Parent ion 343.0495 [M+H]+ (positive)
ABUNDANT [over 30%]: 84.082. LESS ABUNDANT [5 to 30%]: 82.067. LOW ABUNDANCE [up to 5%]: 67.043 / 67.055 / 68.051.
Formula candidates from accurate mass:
C12H14ClF3N2O2S (+1.6 ppm), C10H13ClF6N2S (+8.8 ppm), C15H11ClN6S (-9.4 ppm); 124 CHNOPSFCl formulas within 10 ppm
Formula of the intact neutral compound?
C12H14ClF3N2O2S
Label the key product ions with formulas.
84.082 C5H10N+, 82.067 C5H8N+
Product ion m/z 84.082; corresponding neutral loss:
C7H5ClF3NO2S
Are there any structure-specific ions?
84.082 = tetrahydropyridinium (piperidine type)
Enter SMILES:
O=S(=O)(NC1CCNCC1)c1ccc(Cl)cc1C(F)(F)F
MS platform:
Bruker timsTOF Pro 2
Collision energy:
40 eV
Collision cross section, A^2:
170.4
